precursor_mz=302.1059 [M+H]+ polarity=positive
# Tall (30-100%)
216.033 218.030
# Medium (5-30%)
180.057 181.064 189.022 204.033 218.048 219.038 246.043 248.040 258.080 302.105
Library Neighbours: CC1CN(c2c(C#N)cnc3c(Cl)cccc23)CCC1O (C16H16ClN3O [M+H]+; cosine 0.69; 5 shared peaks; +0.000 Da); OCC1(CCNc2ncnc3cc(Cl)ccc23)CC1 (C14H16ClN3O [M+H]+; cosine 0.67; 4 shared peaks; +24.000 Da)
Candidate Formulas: C16H16ClN3O (+1.4 ppm), C13H17ClFN3O2 (-2.4 ppm), C15H21Cl2NO (-4.6 ppm), C13H16FNO6 (+8.2 ppm); 39 CHNOPSFCl formulas within 10 ppm
Formula: C16H16ClN3O
Fragments: 246.043 C12H9ClN3O+; 218.048 C11H9ClN3+; 216.033 C11H7ClN3+; 204.033 C10H7ClN3+; 189.022 C10H6ClN2+
Rdbe: 10
Smiles: C1(O)CN(c2c(C#N)cnc3c(Cl)cccc23)CC1(C)C
Name: 8-chloro-4-(4-hydroxy-3,3-dimethylpyrrolidin-1-yl)quinoline-3-carbonitrile
Instrument: Bruker timsTOF Pro 2
Collision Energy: 40 eV
Ccs: 170.4
